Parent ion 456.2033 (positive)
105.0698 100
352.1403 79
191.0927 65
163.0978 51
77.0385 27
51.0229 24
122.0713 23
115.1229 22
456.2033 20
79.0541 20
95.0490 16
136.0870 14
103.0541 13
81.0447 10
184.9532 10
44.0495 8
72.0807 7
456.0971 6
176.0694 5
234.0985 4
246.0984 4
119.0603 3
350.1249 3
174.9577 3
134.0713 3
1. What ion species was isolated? [M+H]+
2. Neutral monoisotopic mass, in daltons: 455.1957
3. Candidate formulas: C18H27ClFN9O2 (0.0 ppm), C26H25N5O3 (+0.6 ppm), C16H34N5O6PS (-1.6 ppm), C18H35ClN3O6P (+1.8 ppm), C12H27F5N9O2P (+3.2 ppm); 84 CHNOPSFCl formulas within 5 ppm
4. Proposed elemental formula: C26H25N5O3
5. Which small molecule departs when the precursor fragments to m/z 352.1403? C8H8
6. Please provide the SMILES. n1(C)c(=O)n(CC(=O)c2ccccc2)c(=O)c2c1nc1n(C(C)c3ccccc3)c(C)c(C)n21
7. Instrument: Orbitrap ID-X, MSn scans merged into one pseudo-MS2
8. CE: NCE 20/30/40/60 merged
